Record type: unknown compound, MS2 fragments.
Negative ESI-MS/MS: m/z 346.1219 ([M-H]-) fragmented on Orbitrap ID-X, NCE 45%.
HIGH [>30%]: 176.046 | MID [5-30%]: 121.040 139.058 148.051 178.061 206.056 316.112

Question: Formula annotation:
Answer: C17H21N3O3S
Question: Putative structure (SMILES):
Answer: CS(=O)(=O)C1CCCN(C(=O)c2cnn(-c3ccccc3)c2)CC1
